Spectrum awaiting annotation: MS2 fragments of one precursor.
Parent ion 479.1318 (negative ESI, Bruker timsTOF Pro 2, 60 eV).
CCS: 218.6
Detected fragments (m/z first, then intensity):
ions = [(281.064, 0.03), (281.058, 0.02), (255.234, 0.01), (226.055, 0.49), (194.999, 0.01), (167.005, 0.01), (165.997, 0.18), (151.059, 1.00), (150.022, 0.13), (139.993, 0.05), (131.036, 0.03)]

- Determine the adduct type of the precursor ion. [M+HCOO]-
- Elemental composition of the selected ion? C22H27N2O6S2-
- Anyone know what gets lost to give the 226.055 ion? C12H15NO3S
- Molecular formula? C21H26N2O4S2
- Sum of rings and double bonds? 10
- Which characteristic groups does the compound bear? amide; sulfonamide; benzene ring; morpholine; thiophene
- What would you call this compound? N-{[4-(morpholine-4-sulfonyl)phenyl]methyl}-4H,5H,6H,7H,8H-cyclohepta[b]thiophene-2-carboxamide
- SMILES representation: O=C(NCc1ccc(S(=O)(=O)N2CCOCC2)cc1)c1cc2c(s1)CCCCC2
